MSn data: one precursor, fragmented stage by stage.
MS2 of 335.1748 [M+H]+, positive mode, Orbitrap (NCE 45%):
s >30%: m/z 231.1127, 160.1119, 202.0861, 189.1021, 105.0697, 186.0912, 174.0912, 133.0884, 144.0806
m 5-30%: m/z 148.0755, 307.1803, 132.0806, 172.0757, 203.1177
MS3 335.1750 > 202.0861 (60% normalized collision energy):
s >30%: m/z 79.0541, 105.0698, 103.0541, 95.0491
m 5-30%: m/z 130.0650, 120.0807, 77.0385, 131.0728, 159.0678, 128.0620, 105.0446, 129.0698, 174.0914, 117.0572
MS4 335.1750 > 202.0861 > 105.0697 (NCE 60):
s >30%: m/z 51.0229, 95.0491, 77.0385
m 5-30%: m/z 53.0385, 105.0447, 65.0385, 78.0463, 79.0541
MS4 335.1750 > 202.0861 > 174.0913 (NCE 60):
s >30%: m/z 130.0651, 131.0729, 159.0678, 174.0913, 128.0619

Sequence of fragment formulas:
C21H23N2O2+ -(C9H11N)-> C12H12NO2+ -(C4H3NO2)-> C8H9+
C21H23N2O2+ -(C9H11N)-> C12H12NO2+ -(CO)-> C11H12NO+
- From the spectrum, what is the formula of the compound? C21H22N2O2
- In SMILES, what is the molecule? Cc1ccc(N2C(=O)CC(N3CCc4ccccc4C3)C2=O)cc1C
